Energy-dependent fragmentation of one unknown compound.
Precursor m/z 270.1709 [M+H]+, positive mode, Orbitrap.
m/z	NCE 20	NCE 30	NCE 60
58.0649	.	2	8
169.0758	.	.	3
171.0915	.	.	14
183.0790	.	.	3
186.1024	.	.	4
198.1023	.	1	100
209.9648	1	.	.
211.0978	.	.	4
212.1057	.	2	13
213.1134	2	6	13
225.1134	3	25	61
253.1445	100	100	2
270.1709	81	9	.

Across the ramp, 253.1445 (C15H17N4+) is the base peak at the low end and 198.1023 (C12H12N3+) at the high end.
FRAGMENTS	253.1445 C15H17N4+, 225.1134 C13H13N4+, 213.1134 C12H13N4+, 212.1057 C12H12N4+, 198.1023 C12H12N3+
FORMULA	C15H19N5
SMILES	Cc1ccc2nc(NCCCN)c3ncc(C)n3c2c1
